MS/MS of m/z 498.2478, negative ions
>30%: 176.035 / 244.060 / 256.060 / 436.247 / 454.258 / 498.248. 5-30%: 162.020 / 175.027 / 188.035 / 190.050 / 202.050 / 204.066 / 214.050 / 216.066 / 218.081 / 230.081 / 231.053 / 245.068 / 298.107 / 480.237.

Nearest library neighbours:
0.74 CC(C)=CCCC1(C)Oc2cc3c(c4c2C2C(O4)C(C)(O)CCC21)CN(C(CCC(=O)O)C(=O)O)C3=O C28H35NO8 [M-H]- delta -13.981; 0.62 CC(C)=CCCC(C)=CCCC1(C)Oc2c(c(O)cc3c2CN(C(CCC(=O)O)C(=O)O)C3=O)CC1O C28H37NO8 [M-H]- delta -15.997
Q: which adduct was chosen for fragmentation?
[M-H]-
Elemental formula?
C28H37NO7
Composition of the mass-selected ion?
C28H36NO7-
Compute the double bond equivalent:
11
What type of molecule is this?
Amino acids, peptides, and analogues
Substructures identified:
carboxylic acid; lactam; phenol; benzene ring; prenyl
Canonical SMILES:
c1(O)cc2c(c(O)c1CC=C(C)CCC=C(C)CCC=C(C)C)CN(C(CCC(=O)O)C(=O)O)C2=O
Instrument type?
Orbitrap ID-X
Collision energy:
stepped or merged NCE 20/30/60
